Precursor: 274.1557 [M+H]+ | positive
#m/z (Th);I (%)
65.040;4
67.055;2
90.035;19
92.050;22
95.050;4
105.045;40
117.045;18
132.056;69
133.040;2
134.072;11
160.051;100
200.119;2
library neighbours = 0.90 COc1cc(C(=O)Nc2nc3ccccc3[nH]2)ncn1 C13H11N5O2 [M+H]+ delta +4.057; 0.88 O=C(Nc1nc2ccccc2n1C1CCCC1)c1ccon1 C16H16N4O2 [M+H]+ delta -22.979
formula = C15H19N3O2
fragments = 160.051 C8H6N3O+, 132.056 C7H6N3+, 117.045 C7H5N2+, 92.050 C6H6N+, 90.035 C6H4N+
groups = amide, benzene ring, imidazole
smiles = CCOC1(C(=O)Nc2nc3ccccc3[nH]2)CCCC1
instrument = Bruker timsTOF Pro 2
collision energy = 60 eV
ccs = 168.9
